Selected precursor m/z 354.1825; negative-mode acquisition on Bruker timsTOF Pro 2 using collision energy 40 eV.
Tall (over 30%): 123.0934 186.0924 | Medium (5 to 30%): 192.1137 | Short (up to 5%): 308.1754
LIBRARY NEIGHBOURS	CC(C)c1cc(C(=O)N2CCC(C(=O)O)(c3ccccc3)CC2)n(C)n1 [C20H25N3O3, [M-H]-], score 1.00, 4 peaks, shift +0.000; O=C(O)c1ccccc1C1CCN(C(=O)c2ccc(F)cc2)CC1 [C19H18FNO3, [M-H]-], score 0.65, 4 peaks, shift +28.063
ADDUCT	[M+CH3COO]-
NEUTRAL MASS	295.1685
CANDIDATE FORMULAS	C18H21N3O (+0.6 ppm), C8H19F2N9O (+2.0 ppm), C17H26ClNO (-5.6 ppm), C13H27FNO3P (-8.8 ppm); 15 CHNOPSFCl formulas within 10 ppm
FORMULA	C18H21N3O
FRAGMENTS	192.1137 C10H14N3O-, 186.0924 C12H12NO-, 123.0934 C7H11N2-
GROUPS	lactam; tertiary amine; benzene ring; pyridine
SMILES	CN(Cc1cccnc1)C1CCCN(c2ccccc2)C1=O
